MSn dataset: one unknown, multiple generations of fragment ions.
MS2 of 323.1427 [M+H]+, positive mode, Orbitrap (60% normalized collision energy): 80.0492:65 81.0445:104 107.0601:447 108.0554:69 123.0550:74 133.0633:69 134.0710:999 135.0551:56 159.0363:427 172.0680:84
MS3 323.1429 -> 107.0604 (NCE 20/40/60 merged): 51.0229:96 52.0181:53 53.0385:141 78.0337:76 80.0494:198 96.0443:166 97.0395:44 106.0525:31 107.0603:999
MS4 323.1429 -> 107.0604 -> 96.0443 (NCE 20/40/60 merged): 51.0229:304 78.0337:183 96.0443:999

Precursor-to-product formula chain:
C14H17F2N6O+ -(C8H10F2N4O)-> C6H7N2+
{"formula": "C14H16F2N6O", "smiles": "CN(C(=O)c1cn(C)nc1C(F)F)C1CN(c2cnccn2)C1"}
